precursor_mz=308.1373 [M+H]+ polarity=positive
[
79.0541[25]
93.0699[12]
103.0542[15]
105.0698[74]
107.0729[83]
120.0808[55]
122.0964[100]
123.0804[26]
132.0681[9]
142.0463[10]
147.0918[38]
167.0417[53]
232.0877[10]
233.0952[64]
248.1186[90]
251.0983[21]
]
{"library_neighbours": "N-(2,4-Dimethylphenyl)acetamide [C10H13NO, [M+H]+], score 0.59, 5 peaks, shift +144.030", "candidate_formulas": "C16H16F3N3 (+1.3 ppm), C13H17F4N3O (-2.4 ppm), C10H18FN5O5 (+2.7 ppm), C10H21N5O4S (-4.6 ppm), C15H21ClF3N (-4.7 ppm); 13 CHNOPSFCl formulas within 5 ppm", "formula": "C16H16F3N3", "name": "1A-116", "smiles": "Cc1cc(C)cc(NC(N)=Nc2ccccc2C(F)(F)F)c1", "instrument": "Orbitrap ID-X", "collision_energy": "NCE 60"}
